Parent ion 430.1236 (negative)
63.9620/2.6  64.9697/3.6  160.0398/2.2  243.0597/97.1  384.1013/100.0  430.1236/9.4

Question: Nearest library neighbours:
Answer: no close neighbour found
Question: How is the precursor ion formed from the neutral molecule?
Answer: [M-H]-
Question: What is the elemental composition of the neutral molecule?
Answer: C21H22FN3O4S
Question: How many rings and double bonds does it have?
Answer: 12
Question: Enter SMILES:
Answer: O=C(NCCS(=O)(=O)N1CCN(c2ccccc2F)CC1)c1cc2ccccc2o1
Question: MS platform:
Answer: Orbitrap ID-X
Question: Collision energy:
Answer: NCE 20%
